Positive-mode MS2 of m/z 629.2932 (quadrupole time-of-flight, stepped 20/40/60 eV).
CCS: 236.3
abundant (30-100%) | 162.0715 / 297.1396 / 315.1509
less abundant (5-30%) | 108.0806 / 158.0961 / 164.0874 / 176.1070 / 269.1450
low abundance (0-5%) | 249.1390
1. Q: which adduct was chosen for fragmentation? [2M+H]+
2. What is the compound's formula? C18H19FN2O2
3. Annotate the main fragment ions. 297.1396 C18H18FN2O+, 164.0874 C10H11FN+, 162.0715 C10H9FN+
4. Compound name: 1-(2-fluorophenyl)-3-{[3-(hydroxymethyl)phenyl]amino}piperidin-2-one
5. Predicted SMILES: O=C1C(Nc2cccc(CO)c2)CCCN1c1ccccc1F
